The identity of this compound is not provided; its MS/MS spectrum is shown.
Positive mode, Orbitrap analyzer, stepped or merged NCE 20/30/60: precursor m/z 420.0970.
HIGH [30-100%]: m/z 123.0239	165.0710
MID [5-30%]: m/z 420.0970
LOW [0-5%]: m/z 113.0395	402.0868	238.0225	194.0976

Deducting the [M+H]+ adduct from the precursor gives 420.0970 - 1.0073 = 419.0897 Da.
Allowing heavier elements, C21H23BrFNO2 fits at +0.2 ppm (RDBE 10).
Formulas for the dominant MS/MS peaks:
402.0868 C21H22BrFNO+, loss of water (H2O)
165.0710 C10H10FO+, loss of C11H14BrNO
123.0239 C7H4FO+, loss of C14H20BrNO
Chemical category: Organooxygen compounds / Carbonyl compounds
On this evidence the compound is bromperidol (C21H23BrFNO2), SMILES N1(CCCC(=O)c2ccc(F)cc2)CCC(O)(c2ccc(Br)cc2)CC1.
